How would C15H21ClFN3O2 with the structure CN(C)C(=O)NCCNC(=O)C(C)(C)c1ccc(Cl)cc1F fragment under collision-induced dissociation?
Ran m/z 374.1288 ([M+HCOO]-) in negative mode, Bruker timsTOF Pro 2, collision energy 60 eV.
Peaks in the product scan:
over 30%: 179.015, 194.038
5 to 30%: 143.038
up to 5%: 158.063, 167.027
Collision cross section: 181.7
